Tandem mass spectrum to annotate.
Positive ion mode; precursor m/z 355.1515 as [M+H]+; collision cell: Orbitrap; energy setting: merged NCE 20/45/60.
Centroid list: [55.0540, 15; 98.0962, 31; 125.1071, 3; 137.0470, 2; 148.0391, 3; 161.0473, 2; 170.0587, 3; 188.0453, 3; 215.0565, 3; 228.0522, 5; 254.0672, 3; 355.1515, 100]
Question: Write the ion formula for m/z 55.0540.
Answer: C4H7+
Question: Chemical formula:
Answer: C17H18N6O3
Question: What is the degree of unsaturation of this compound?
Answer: 12
Question: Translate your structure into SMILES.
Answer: CC1CCCN(c2nc3nonc3nc2Nc2ccc3c(c2)OCO3)C1
